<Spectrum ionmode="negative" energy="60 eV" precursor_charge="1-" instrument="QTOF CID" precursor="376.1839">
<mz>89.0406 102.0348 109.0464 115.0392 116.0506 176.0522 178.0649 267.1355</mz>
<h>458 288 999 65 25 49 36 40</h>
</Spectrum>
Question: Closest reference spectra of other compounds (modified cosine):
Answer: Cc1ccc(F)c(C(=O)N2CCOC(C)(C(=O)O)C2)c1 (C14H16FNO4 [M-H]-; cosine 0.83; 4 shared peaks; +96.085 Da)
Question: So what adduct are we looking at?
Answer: [M-H]-
Question: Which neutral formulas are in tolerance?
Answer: C20H25F2N3O2 (-0.8 ppm), C17H29ClF5N (+0.8 ppm), C15H26ClF2N7 (+1.5 ppm), C23H24FN3O (+2.2 ppm), C19H30ClF2NO2 (-5.7 ppm); 54 CHNOPSFCl formulas within 10 ppm
Question: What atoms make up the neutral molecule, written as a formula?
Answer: C23H24FN3O
Question: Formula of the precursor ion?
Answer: C23H23FN3O-
Question: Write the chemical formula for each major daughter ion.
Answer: 178.0649 C13H8N-; 176.0522 C10H7FNO-; 109.0464 C7H6F-; 102.0348 C7H4N-
Question: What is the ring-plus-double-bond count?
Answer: 13
Question: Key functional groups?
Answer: amide, tertiary amine, nitrile, benzene ring, piperidine, pyrrolidine, aryl fluoride
Question: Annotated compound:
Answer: N-{8-[(4-cyanophenyl)methyl]-8-azabicyclo[3.2.1]octan-3-yl}-4-fluoro-2-methylbenzamide
Question: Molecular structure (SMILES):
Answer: Cc1cc(F)ccc1C(=O)NC1CC2CCC(C1)N2Cc1ccc(C#N)cc1
